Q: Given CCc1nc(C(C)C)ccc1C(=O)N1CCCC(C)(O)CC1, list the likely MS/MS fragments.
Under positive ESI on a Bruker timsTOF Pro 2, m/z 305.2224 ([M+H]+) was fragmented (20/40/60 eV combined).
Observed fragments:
132.082 [13] C9H10N+; 133.089 [10] C9H11N+; 135.105 [2] C9H13N+; 148.113 [5] C10H14N+; 160.076 [9] C10H10NO+; 161.084 [8] C10H11NO+; 176.108 [56] C11H14NO+; 178.123 [9] C11H16NO+; 305.224 [100] C18H29N2O2+
